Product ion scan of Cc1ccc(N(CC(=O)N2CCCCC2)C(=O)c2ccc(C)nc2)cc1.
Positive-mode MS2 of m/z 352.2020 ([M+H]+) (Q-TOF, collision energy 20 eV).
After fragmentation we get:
strong (>30%): 267.1134 [C16H15N2O2+] 120.0448 [C7H6NO+] 239.1184 [C15H15N2O+] 352.2022 [C21H26N3O2+]
